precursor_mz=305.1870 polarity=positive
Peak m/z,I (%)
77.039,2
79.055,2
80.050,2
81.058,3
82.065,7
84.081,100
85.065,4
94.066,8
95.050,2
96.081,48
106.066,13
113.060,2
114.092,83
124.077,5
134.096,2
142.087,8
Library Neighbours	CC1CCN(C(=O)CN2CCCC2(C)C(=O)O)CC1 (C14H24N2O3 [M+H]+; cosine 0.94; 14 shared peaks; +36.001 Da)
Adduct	[M+H]+
Neutral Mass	304.1787
Formula	C17H24N2O3
Fragments	142.087 C7H12NO2+; 124.077 C7H10NO+; 114.092 C6H12NO+; 106.066 C7H8N+; 96.081 C6H10N+; 94.066 C6H8N+; 84.081 C5H10N+; 82.065 C5H8N+
Diagnostic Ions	77.039 = phenyl
Smiles	CC(C)N(C(=O)CN1CCCC1(C)C(=O)O)c1ccccc1
Instrument	Bruker timsTOF Pro 2
Collision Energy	60 eV
Ccs	173.2
